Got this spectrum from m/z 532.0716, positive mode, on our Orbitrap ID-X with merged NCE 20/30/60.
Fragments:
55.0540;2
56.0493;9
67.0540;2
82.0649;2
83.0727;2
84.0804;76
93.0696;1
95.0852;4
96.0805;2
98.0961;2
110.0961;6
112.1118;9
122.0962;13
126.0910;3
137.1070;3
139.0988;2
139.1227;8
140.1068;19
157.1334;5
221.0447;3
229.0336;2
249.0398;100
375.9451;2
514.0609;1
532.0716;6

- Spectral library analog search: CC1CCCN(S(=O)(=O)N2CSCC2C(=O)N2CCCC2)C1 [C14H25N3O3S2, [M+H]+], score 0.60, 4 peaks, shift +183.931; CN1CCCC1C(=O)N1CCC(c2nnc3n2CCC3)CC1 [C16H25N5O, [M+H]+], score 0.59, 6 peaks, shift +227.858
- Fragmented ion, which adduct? [M+H]+
- Formula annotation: C21H21F3IN3O2
- Any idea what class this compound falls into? Benzoic acids and derivatives
- SMILES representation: O=C(c1ccc(F)c(F)c1Nc1ccc(I)cc1F)N1CC(O)(C2CCCCN2)C1
- Library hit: Cobimetinib
